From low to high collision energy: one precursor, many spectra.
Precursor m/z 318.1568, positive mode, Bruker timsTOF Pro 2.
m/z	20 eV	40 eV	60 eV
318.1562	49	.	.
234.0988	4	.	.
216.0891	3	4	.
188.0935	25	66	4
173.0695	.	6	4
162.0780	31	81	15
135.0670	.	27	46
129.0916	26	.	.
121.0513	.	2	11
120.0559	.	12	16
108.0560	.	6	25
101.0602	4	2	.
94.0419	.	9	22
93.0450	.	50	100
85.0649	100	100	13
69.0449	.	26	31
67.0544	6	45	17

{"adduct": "[M+H]+", "formula": "C15H19N5O3", "smiles": "CC(OCC1CCCO1)C(=O)Nc1cncnc1-n1cccn1"}
